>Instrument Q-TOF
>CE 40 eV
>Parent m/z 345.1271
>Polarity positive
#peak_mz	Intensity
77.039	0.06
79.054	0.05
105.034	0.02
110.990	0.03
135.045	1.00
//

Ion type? [M+H]+. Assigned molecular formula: C18H20N2O3S. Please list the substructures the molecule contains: amide, tertiary amine, benzene ring, thiophene. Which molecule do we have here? 1-[(1,3-dioxaindan-4-yl)methyl]-4-(thiophene-2-carbonyl)-1,4-diazepane. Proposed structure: O=C(c1cccs1)N1CCCN(Cc2cccc3c2OCO3)CC1.
